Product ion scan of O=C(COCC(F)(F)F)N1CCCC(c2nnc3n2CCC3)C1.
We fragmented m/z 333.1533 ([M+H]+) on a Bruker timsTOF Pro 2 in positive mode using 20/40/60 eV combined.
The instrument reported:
ms2 = [
    (113.022,3,"C3H4F3O+"),
    (136.088,11),
    (148.088,6),
    (150.103,3,"C8H12N3+"),
    (161.083,3),
    (162.103,7,"C9H12N3+"),
    (164.119,6),
    (176.119,25),
    (189.078,9),
    (190.090,3),
    (193.145,3,"C10H17N4+"),
    (233.140,13,"C12H17N4O+"),
    (315.143,6,"C14H18F3N4O+"),
    (333.154,100,"C14H20F3N4O2+")
]
